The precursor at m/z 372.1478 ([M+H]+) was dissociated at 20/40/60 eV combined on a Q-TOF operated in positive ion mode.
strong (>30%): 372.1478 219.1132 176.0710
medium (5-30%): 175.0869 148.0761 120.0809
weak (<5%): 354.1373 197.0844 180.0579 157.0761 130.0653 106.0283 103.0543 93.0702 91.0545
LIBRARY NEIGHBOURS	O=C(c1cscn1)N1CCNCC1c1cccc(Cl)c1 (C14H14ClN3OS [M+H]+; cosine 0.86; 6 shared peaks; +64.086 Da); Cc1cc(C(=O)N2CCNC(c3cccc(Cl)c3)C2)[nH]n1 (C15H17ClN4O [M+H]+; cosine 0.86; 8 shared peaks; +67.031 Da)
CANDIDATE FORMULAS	C20H22ClN3O2 (+1.3 ppm), C16H20F3N5S (+3.7 ppm), C16H28Cl2FNO3 (-6.7 ppm), C18H21ClF3N3 (+7.9 ppm), C11H23F2N7OS2 (+8.5 ppm); 78 CHNOPSFCl formulas within 10 ppm
FORMULA	C20H22ClN3O2
FRAGMENTS	219.1132 C12H15N2O2+; 176.0710 C10H10NO2+; 175.0869 C10H11N2O+
DIAGNOSTIC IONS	91.0545 = benzyl/tropylium
SMILES	O=C(c1cc2c([nH]c1=O)CCCC2)N1CCNCC1c1cccc(Cl)c1
NAME	3-[2-(3-chlorophenyl)piperazine-1-carbonyl]-1,2,5,6,7,8-hexahydroquinolin-2-one
